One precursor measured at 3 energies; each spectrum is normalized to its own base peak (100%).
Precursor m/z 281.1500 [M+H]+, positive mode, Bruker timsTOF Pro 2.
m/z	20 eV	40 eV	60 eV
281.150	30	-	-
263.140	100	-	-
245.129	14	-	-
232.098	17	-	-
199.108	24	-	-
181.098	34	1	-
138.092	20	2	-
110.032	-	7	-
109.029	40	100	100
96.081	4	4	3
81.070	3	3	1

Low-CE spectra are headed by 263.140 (C14H19N2O3+); high-CE spectra are headed by 109.029 (C6H5O2+).
Question: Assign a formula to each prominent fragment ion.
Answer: 263.140 C14H19N2O3+, 245.129 C14H17N2O2+, 232.098 C13H14NO3+, 199.108 C9H15N2O3+, 181.098 C9H13N2O2+, 138.092 C8H12NO+, 109.029 C6H5O2+
Question: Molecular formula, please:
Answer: C14H20N2O4
Question: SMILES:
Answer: CNC(=O)CC1(O)CCCN(C(=O)c2ccc(C)o2)C1
